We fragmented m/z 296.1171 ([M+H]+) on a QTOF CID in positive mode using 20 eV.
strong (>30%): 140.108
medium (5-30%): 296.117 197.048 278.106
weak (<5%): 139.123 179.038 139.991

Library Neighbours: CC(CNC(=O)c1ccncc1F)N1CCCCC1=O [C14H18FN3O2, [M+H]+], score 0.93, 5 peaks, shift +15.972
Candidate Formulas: C12H17N5O2S (-1.6 ppm), C11H21NO6S (+2.9 ppm), C14H18ClN3O2 (+3.6 ppm), C20H13N3 (-3.8 ppm), C15H13N5O2 (+9.8 ppm); 30 CHNOPSFCl formulas within 10 ppm
Formula: C14H18ClN3O2
Smiles: CC(CNC(=O)c1ccc(Cl)cn1)N1CCCCC1=O
